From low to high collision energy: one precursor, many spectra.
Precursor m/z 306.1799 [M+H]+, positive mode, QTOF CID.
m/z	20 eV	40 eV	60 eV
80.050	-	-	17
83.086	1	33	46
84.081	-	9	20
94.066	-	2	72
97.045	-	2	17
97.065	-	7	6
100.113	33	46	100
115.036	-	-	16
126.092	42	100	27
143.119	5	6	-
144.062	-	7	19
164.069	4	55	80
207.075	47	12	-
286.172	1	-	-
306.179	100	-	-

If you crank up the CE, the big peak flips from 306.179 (C14H23F3N3O+) to 100.113 (C6H14N+).
FRAGMENTS	207.075 C8H10F3N2O+, 164.069 C7H9F3N+, 144.062 C7H8F2N+, 126.092 C7H12NO+, 115.036 C6H5F2+, 100.113 C6H14N+, 84.081 C5H10N+, 83.086 C6H11+
FORMULA	C14H22F3N3O
NAME	rac-4-methyl-N-{[(1R,5S)-5-(trifluoromethyl)-3-azabicyclo[3.1.0]hexan-1-yl]methyl}piperidine-1-carboxamide
SMILES	CC1CCN(C(=O)NCC23CNCC2(C(F)(F)F)C3)CC1
